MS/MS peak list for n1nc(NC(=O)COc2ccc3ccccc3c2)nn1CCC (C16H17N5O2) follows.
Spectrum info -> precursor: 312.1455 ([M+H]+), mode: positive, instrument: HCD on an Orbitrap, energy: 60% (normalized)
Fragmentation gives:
- High (over 30%): 129.0697 [C10H9+], 126.0408 [C3H4N5O+], 86.0458 [CH4N5+], 155.0602, 157.0647 [C11H9O+], 145.0646 [C10H9O+], 144.0569 [C10H8O+]
- Mid (5 to 30%): 55.0288, 128.0619 [C10H8+], 112.0503, 115.0540 [C9H7+], 141.0697 [C11H9+], 98.0459 [C2H4N5+], 43.0289, 183.0679 [C12H9NO+], 127.0850 [C4H9N5+]
